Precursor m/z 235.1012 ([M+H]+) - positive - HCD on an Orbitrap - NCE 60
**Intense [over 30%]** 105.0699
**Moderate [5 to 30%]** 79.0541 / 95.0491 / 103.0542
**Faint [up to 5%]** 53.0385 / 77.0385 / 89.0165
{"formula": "C11H14N4S", "smiles": "CSc1n[nH]c(NCc2cccc(C)c2)n1"}
